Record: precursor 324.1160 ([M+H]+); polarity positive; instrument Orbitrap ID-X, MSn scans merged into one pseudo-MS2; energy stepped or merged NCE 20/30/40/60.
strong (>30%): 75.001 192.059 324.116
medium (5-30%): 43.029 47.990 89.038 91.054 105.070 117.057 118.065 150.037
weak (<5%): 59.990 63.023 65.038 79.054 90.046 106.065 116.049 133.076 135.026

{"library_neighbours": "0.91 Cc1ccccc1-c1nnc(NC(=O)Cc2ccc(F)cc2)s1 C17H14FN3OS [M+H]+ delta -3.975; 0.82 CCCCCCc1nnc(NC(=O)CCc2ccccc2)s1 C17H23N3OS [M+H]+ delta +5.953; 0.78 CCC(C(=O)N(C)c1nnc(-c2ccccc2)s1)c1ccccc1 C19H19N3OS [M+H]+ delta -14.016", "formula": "C18H17N3OS", "precursor_ion": "C18H18N3OS+", "fragments": "192.059 C9H10N3S+, 118.065 C8H8N+, 105.070 C8H9+", "smiles": "Cc1ccccc1-c1nnc(NC(=O)CCc2ccccc2)s1"}
